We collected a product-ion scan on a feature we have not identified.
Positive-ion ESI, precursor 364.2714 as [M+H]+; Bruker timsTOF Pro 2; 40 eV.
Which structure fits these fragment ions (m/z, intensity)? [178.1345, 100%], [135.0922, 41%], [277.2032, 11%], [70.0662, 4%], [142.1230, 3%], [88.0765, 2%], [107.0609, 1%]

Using [M+H]+, the arithmetic 364.2714 - 1.0073 gives 363.2641 Da for M.
Candidate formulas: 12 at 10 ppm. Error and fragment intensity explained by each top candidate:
C16H34FN5O3 -1.2 ppm, 74%
C19H33N5O2 +1.9 ppm, 100%
C17H38N3O3P -2.6 ppm, 13%
C18H37NO6 +5.6 ppm, 13%
C24H33N3 -9.2 ppm, 90%
A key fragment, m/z 277.2032, matches C15H25N4O+ derived from C19H33N5O2 and has no counterpart in C24H33N3.
The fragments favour C19H33N5O2 (+1.9 ppm; RDBE 6).
Sub-formulas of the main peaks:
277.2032 C15H25N4O+, loss of morpholine (C4H9NO)
178.1345 C10H16N3+, loss of C9H18N2O2
142.1230 C8H16NO+, loss of C11H18N4O
135.0922 C8H11N2+, loss of C11H23N3O2
70.0662 C4H8N+, loss of C15H26N4O2
Each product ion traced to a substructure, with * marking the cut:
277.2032 *C(C)(C)CNC(=O)CN1CCC(c2cnn(C)c2)CC1
178.1345 *CN1CCC(c2cnn(C)c2)CC1
142.1230 *CC(C)(C)N1CCOCC1
70.0662 *NCC(*)(C)C
Conclusion: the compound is Cn1cc(C2CCN(CC(=O)NCC(C)(C)N3CCOCC3)CC2)cn1, formula C19H33N5O2.
